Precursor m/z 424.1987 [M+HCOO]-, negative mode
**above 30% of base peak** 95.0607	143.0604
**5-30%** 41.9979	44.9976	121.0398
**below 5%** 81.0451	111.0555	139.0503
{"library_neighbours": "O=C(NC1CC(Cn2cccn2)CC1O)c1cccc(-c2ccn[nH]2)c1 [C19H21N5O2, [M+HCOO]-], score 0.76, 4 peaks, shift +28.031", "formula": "C21H25N5O2", "fragments": "41.9979 CNO-", "smiles": "Cc1cc(CC(=O)NC2CC(Cn3ccnc3-c3ccccc3)CC2O)n[nH]1", "instrument": "Orbitrap ID-X", "collision_energy": "NCE 60%"}
